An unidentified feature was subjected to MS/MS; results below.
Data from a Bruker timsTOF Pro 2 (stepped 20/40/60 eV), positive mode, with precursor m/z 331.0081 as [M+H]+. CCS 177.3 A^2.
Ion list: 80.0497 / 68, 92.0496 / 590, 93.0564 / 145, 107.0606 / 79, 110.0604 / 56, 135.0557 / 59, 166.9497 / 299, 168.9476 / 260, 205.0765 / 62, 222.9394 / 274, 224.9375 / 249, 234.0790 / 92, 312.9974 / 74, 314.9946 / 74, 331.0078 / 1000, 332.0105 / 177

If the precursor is [M+H]+, then M = 331.0081 - 1.0073 = 330.0008 Da.
The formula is C15H11BrN2O2 (+1.3 ppm, RDBE 11).
Fragment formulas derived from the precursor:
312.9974 C15H10BrN2O+, loss of water (H2O)
234.0790 C15H10N2O+, loss of BrH2O
222.9394 C9H4BrO2+, loss of C6H8N2
205.0765 C14H9N2+, loss of CH3BrO2
166.9497 C7H4Br+, loss of C8H8N2O2
135.0557 C7H7N2O+, loss of C8H5BrO
107.0606 C6H7N2+, loss of C9H5BrO2
92.0496 C6H6N+, loss of C9H6BrNO2
80.0497 C5H6N+, loss of C10H6BrNO2
Proposed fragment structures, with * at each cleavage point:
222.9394 *C(=O)c1cc2cc(Br)ccc2o1
135.0557 *C(=O)NCc1cccnc1
107.0606 *NCc1cccnc1
92.0496 *Cc1cccnc1
Record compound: 5-bromo-N-[(pyridin-3-yl)methyl]-1-benzofuran-2-carboxamide [C15H11BrN2O2] O=C(NCc1cccnc1)c1cc2cc(Br)ccc2o1
